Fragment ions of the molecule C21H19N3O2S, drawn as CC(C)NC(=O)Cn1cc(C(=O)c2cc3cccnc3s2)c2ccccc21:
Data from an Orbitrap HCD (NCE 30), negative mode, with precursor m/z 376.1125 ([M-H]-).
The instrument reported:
# mass/charge  RelativeIntensity
128.0494  999
291.0576  353
134.0057  134
263.0633  128
172.0391  62
